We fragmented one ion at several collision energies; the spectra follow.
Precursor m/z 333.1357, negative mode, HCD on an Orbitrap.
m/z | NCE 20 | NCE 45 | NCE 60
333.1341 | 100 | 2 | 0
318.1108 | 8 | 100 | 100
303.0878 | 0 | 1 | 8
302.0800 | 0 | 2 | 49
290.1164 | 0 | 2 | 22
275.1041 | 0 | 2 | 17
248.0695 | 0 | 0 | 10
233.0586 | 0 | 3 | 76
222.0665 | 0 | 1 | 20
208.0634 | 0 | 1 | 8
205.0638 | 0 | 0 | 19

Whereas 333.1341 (C19H17N4O2-) is the most intense fragment under gentle conditions, 318.1108 (C18H14N4O2-) prevails under harsh ones.
Question: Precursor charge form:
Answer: [M-H]-
Question: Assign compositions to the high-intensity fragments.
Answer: 318.1108 C18H14N4O2-, 302.0800 C17H10N4O2-, 275.1041 C17H13N3O-, 205.0638 C13H7N3-
Question: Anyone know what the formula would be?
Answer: C19H18N4O2
Question: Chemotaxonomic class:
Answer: Benzimidazoles / Phenylbenzimidazoles
Question: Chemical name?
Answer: pimobendan
Question: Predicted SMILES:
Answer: COc1ccc(-c2nc3ccc(C4=NNC(=O)CC4C)cc3[nH]2)cc1
